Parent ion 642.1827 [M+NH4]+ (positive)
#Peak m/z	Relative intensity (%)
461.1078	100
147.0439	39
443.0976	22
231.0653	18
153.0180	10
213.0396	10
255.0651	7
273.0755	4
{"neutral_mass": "624.1479", "formula": "C31H28O14", "class": "Phenylpropanoids and polyketides / Tannins", "groups": "ester, phenol, alcohol, glycoside, benzene ring", "smiles": "O=C(C=Cc1ccc(O)cc1)OCC1OC(OC(=O)c2cc(O)c(O)c(O)c2)C(OC(=O)C=Cc2ccc(O)cc2)C(O)C1O", "instrument": "Orbitrap ID-X", "collision_energy": "15% (normalized)"}
